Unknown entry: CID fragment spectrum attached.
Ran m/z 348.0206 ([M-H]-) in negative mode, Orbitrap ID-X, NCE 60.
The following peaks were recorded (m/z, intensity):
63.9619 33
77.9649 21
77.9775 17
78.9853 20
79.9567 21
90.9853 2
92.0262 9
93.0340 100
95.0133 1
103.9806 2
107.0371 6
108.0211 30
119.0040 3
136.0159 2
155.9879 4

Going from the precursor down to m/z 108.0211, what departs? C6H10NO5S2. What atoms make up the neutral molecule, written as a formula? C12H15NO7S2. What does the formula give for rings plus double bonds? 6. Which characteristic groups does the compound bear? carboxylic acid, sulfone, phenol, sulfonamide, benzene ring. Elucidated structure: CC1(NS(=O)(=O)c2ccc(O)c(C(=O)O)c2)CCS(=O)(=O)C1.
